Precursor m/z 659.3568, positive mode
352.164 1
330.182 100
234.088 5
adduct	[2M+H]+
formula	C18H23N3O3
fragments	330.182 C18H24N3O3+; 234.088 C11H12N3O3+
groups	amide, benzene ring
smiles	Cc1nnc(-c2cccc(NC(=O)COC3CCCC(C)C3)c2)o1
instrument	Bruker timsTOF Pro 2
collision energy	20 eV
ccs	270.0
